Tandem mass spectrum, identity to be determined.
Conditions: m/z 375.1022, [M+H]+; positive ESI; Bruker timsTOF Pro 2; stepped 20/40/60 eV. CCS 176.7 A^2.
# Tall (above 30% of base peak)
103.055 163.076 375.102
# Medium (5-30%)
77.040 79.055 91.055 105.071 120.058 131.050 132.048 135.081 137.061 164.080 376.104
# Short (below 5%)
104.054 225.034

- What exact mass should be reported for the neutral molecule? 374.0936
- What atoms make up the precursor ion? C18H19N2O5S+
- What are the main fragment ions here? 163.076 C10H11O2+, 135.081 C9H11O+, 105.071 C8H9+, 103.055 C8H7+, 77.040 C6H5+
- State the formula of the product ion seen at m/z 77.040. C6H5+
- Precursor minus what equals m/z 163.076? C8H8N2O3S
- Which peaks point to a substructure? 91.055 = benzyl/tropylium, 77.040 = phenyl
- Which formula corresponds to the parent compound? C18H18N2O5S
- Total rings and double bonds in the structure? 11
- Groups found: methoxy; sulfonamide; benzene ring
- Structure, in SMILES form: COc1cccc2c1OCC(NS(=O)(=O)Cc1noc3ccccc13)C2
